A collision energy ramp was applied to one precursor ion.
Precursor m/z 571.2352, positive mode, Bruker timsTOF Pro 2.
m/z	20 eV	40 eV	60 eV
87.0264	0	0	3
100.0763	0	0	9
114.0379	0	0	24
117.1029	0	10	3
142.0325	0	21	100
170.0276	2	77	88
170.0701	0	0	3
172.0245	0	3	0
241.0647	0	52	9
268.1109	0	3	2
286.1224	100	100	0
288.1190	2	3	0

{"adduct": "[2M+H]+", "fragments": "170.0276 C7H8NO2S+, 142.0325 C6H8NOS+, 114.0379 C5H8NS+", "formula": "C12H19N3O3S", "smiles": "Cc1sc(=O)n(CC(=O)NCCC(=O)N(C)C)c1C"}
